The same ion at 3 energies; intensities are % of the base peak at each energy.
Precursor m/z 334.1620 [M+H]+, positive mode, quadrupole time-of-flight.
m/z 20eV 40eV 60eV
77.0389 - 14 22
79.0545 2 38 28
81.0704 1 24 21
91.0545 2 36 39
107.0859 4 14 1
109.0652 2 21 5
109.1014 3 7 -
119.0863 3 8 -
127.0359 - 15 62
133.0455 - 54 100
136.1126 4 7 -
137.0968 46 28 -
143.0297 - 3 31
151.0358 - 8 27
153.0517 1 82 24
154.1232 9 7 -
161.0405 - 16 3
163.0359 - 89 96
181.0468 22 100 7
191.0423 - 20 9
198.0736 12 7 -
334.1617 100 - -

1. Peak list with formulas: 198.0736 C10H10F2NO+, 181.0468 C10H7F2O+, 163.0359 C10H5F2+, 153.0517 C9H7F2+, 151.0358 C9H5F2+, 143.0297 C10H4F+, 127.0359 C7H5F2+, 109.0652 C7H9O+
2. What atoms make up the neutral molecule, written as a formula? C19H21F2NO2
3. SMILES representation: O=C(NC1C2CCOC2C12CCC2)C1CC1c1cccc(F)c1F
